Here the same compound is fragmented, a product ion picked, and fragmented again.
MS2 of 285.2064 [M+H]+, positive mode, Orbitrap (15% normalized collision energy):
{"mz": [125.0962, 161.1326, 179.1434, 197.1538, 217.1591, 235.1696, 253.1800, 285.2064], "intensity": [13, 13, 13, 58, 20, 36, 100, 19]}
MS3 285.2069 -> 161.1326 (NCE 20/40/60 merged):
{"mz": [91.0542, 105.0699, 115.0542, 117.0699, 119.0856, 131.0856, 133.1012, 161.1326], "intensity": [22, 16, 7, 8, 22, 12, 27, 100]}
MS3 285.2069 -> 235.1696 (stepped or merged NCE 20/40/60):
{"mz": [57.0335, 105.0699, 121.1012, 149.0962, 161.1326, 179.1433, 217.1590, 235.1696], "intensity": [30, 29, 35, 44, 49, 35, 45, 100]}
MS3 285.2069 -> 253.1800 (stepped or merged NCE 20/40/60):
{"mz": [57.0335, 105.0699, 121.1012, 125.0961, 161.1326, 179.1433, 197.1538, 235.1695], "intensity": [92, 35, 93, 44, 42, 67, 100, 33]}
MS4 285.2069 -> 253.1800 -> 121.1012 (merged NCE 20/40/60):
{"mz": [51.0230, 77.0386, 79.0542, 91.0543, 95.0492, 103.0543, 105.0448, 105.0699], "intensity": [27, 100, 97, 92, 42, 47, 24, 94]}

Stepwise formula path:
C16H29O4+ -(C4H12O4)-> C12H17+
C16H29O4+ -(CH6O2)-> C15H23O2+
C16H29O4+ -(CH4O)-> C15H25O3+ -(C6H12O3)-> C9H13+
Write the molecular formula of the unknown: C16H28O4
Any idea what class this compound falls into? Organoheterocyclic compounds / Oxepanes
Structural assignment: CCCCCCC1OC23OC1CCC2CCC(O)C3O
